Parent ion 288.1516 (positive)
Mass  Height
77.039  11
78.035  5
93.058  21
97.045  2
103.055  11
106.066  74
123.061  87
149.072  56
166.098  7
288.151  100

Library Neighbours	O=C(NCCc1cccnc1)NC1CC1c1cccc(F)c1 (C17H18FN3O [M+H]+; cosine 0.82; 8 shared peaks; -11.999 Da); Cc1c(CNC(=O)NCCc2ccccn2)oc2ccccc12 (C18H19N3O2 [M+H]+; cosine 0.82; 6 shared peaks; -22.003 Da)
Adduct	[M+H]+
Formula	C16H18FN3O
Fragments	149.072 C8H9N2O+; 123.061 C8H8F+; 106.066 C7H8N+; 93.058 C6H7N+; 77.039 C6H5+
Diagnostic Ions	77.039 = phenyl
Smiles	Cc1ccc(CNC(=O)NCCc2cccnc2)cc1F
Name	3-[(3-fluoro-4-methylphenyl)methyl]-1-[2-(pyridin-3-yl)ethyl]urea
Instrument	Bruker timsTOF Pro 2
Collision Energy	20/40/60 eV combined
Ccs	158.9
